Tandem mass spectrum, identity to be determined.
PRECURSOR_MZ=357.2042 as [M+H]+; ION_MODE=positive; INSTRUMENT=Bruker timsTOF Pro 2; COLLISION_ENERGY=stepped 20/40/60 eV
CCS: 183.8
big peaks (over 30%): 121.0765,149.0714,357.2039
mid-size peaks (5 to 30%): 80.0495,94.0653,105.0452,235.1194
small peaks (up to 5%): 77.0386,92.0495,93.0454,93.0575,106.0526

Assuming [M+H]+, subtracting the adduct gives 357.2042 - 1.0073 = 356.1969 Da for the neutral.
Elemental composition C18H24N6O2 (+2.4 ppm, RDBE 10), picked from 48 formulas within 10 ppm.
Fragment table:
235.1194 C11H15N4O2+, loss of C7H10N2
149.0714 C8H9N2O+, loss of C10H16N4O
121.0765 C7H9N2+, loss of C11H16N4O2
106.0526 C6H6N2+, loss of C12H19N4O2
105.0452 C6H5N2+, loss of C12H20N4O2
93.0575 C6H7N+, loss of C12H18N5O2
80.0495 C5H6N+, loss of C13H19N5O2
Product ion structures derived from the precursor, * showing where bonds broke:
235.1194 *C(=O)N1CCC(c2cc(O)nc(N(C)C)n2)C1
149.0714 *C(=O)c1cnn(C)c1C1CC1
121.0765 *c1cnn(C)c1C1CC1
106.0526 *c1cnn(*)c1C1CC1
Best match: CN(C)c1nc(O)cc(C2CCN(C(=O)c3cnn(C)c3C3CC3)C2)n1 [C18H24N6O2]
